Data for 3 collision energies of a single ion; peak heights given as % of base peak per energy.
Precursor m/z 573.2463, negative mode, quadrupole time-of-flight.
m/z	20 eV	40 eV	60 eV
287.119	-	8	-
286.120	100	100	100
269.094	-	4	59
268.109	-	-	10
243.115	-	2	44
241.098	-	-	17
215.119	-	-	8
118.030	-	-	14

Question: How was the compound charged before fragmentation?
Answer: [2M-H]-
Question: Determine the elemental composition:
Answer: C15H17N3O3
Question: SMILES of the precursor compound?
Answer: C(#N)c1ccc(C(=O)N2CCC(C)CC2C(N)=O)cc1O
